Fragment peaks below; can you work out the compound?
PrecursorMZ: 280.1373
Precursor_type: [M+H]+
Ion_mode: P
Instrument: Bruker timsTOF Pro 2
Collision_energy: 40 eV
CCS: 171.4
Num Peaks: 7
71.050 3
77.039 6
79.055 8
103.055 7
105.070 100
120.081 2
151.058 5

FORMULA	C15H21NO2S
NAME	N-({3-[(methylsulfanyl)methyl]phenyl}methyl)-2-(oxolan-2-yl)acetamide
SMILES	O1CCCC1CC(=O)NCc1cccc(CSC)c1
